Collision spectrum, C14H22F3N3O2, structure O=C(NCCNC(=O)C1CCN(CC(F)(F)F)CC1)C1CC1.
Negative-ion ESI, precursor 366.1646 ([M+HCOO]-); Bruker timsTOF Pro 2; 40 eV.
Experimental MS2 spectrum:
+++, over 30%: 300.1527
++, 5 to 30%: 84.0455	127.0861	320.1602	320.1667
+, up to 5%: 169.0792	189.0837	189.0877
